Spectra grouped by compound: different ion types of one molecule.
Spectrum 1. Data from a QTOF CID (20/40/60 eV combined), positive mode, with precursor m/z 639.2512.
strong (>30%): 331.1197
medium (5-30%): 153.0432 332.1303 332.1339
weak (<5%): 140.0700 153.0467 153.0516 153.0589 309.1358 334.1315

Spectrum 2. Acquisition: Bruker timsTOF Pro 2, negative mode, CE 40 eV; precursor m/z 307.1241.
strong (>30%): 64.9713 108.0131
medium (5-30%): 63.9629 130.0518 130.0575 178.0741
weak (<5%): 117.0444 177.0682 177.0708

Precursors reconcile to 308.1310 from 639.2512 as [2M+Na]+; 308.1314 from 307.1241 as [M-H]-.
- Which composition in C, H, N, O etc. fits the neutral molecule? C14H20N4O2S
- Major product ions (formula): from the [2M+Na]+ precursor, 331.1197 C14H20N4NaO2S+, 153.0467 C5H10N2NaS+, 153.0432 C8H6N2Na+
- Deduced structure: CCNS(=O)(=O)C1CCN(Cc2cccc3cn[nH]c23)C1
